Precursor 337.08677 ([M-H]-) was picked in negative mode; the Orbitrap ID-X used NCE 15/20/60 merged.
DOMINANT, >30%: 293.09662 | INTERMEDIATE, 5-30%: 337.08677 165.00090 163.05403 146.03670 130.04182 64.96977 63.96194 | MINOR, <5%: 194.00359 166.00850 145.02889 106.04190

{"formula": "C15H18N2O5S", "smiles": "Cc1c(C(=O)O)oc2ccc(S(=O)(=O)N3CCN(C)CC3)cc12", "name": "3-methyl-5-(4-methylpiperazin-1-yl)sulfonyl-1-benzofuran-2-carboxylic acid"}
